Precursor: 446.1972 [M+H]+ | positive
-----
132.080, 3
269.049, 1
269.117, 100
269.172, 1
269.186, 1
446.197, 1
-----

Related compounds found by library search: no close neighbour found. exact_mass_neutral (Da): 445.1889. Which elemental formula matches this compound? C27H27NO5. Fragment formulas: 269.117 C17H17O3+; 132.080 C9H10N+. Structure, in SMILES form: COc1ccc(C(=O)NC2(C(=O)O)Cc3ccccc3C2)cc1OCCc1cccc(C)c1. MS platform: Orbitrap ID-X. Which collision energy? 15% (normalized).
